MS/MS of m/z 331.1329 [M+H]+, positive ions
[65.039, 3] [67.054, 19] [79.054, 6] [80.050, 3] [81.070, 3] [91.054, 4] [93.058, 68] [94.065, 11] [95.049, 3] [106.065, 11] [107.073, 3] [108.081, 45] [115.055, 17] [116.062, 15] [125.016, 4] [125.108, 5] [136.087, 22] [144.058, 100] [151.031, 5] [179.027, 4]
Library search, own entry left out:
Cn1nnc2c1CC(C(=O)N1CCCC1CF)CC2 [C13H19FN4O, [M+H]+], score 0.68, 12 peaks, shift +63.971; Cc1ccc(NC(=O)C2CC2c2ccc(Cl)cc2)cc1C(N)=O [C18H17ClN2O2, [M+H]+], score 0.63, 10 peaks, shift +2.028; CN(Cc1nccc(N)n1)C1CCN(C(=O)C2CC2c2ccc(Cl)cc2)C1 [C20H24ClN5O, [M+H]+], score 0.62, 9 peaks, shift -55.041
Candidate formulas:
C15H24ClN2O2P (-2.3 ppm), C17H19ClN4O (+2.7 ppm), C12H24F2N2O2S2 (+2.7 ppm), C13H27ClO5S (-3.5 ppm); 31 CHNOPSFCl formulas within 5 ppm
What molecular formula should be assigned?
C17H19ClN4O
Which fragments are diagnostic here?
125.016 = chlorobenzyl; 91.054 = benzyl/tropylium
Functional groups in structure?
amide; benzene ring; aryl chloride
Which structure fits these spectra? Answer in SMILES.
n1nc2c(n1C)CCC(NC(=O)C1CC1c1ccc(Cl)cc1)C2
Which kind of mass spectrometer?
Orbitrap ID-X
Energy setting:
NCE 60
